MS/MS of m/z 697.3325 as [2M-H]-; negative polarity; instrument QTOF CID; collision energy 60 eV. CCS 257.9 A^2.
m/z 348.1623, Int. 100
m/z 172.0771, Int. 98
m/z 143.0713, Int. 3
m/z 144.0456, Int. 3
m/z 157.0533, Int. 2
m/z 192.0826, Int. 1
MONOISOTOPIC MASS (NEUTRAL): 349.1689
Suggest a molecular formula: C19H24FNO4
Connectivity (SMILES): O=C(O)C(CNC(=O)C1(Cc2ccccc2F)CC1)C1CCOCC1
